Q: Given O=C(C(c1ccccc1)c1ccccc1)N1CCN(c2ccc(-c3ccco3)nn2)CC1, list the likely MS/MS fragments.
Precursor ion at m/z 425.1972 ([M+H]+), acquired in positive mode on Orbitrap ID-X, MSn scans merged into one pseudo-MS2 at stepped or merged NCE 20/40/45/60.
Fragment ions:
big peaks: m/z 167.0854 [C13H11+] 231.1239 [C12H15N4O+] 165.0698 [C13H9+] 425.1963 [C26H25N4O2+] 188.0817 [C10H10N3O+] 152.0619
mid-size peaks: m/z 166.0776 [C13H10+] 164.0619
